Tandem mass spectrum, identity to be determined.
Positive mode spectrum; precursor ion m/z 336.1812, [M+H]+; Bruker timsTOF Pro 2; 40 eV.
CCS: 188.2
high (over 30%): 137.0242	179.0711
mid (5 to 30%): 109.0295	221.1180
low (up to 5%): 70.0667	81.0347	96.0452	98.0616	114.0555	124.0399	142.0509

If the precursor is [M+H]+, then M = 336.1812 - 1.0073 = 335.1739 Da.
Elemental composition C18H25NO5 (+1.9 ppm, RDBE 7), picked from 28 formulas within 10 ppm.
What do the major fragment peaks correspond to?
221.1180 C13H17O3+, loss of C5H9NO2
179.0711 C10H11O3+, loss of C8H15NO2
142.0509 C6H8NO3+, loss of C12H18O2
109.0295 C6H5O2+, loss of C12H21NO3
Annotation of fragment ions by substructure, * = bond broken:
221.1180 *C(=O)c1ccc(OCCC)c(OCCC)c1
142.0509 *C(=O)N1CCC(C(=O)O)C1
The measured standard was 1-(3,4-dipropoxybenzoyl)pyrrolidine-3-carboxylic acid (C18H25NO5), SMILES c1cc(C(=O)N2CCC(C(=O)O)C2)cc(OCCC)c1OCCC.
